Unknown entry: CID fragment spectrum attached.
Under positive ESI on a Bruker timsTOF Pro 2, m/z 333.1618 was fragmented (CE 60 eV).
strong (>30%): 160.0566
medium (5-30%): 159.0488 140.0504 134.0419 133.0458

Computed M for [M+H]+: 333.1618 - 1.0073 = 332.1545
Mass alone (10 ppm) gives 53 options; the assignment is C18H21FN2O3, error +2.7 ppm, RDBE 9.
MS2 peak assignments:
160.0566 C10H7FN+, loss of C8H15NO3
159.0488 C10H6FN+, loss of C8H16NO3
It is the C18H21FN2O3 compound drawn as COC(=O)C1(CNCc2cc(F)cc3cccnc23)CCOCC1.
